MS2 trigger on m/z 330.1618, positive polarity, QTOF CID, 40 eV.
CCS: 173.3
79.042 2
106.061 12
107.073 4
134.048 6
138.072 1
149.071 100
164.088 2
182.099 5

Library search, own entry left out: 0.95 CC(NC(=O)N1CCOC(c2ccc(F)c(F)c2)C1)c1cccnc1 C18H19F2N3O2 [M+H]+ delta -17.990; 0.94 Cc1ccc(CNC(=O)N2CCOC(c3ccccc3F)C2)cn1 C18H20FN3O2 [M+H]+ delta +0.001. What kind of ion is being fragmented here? [M+H]+. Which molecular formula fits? C18H20FN3O2. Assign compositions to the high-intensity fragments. 182.099 C10H13FNO+; 149.071 C8H9N2O+; 134.048 C7H6N2O+. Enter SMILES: CC(NC(=O)N1CCOC(c2cccc(F)c2)C1)c1cccnc1. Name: 2-(3-fluorophenyl)-N-[1-(pyridin-3-yl)ethyl]morpholine-4-carboxamide.
